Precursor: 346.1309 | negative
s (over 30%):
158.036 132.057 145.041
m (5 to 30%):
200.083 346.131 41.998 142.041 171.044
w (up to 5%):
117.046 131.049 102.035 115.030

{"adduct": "[M-H]-", "candidate_formulas": "C19H17N5O2 (-0.1 ppm), C16H26FNO2S2 (-2.1 ppm), C9H23F2N7OS2 (+2.4 ppm), C12H23F2NO8 (-2.9 ppm); 33 CHNOPSFCl formulas within 5 ppm", "formula": "C19H17N5O2", "diagnostic_ions": "41.998 = cyanate", "smiles": "CCC(C(=O)Nc1nc2ccccc2[nH]1)n1cnc2ccccc2c1=O", "name": "N-(1H-benzimidazol-2-yl)-2-(4-oxoquinazolin-3(4H)-yl)butanamide", "instrument": "Orbitrap ID-X, MSn scans merged into one pseudo-MS2", "collision_energy": "NCE 20/40/45/60 merged"}
